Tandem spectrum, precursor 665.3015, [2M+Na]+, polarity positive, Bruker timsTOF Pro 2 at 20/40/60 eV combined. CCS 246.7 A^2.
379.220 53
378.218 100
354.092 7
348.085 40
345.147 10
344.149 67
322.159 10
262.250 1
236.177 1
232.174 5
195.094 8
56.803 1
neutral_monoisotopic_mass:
321.1576
Formula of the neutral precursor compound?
C17H23NO5
